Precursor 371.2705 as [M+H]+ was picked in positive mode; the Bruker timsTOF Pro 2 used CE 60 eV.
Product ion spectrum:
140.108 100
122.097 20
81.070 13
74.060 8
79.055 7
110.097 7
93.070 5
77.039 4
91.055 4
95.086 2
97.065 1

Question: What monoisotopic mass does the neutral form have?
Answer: 370.2620
Question: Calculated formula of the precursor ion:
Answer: C23H35N2O2+
Question: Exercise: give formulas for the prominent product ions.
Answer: 140.108 C8H14NO+; 122.097 C8H12N+; 110.097 C7H12N+; 81.070 C6H9+; 79.055 C6H7+
Question: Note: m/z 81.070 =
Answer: C6H9+
Question: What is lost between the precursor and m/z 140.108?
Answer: C15H21NO
Question: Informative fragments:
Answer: 91.055 = benzyl/tropylium, 77.039 = phenyl
Question: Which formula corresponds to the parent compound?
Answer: C23H34N2O2
Question: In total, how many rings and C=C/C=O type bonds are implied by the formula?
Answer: 8
Question: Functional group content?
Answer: amide; alcohol; tertiary amine; benzene ring; piperidine; pyrrolidine
Question: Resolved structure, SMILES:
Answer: Cc1ccc(CCC2CCN(C(=O)CN3CC4CCC(O)C4C3)CC2)cc1
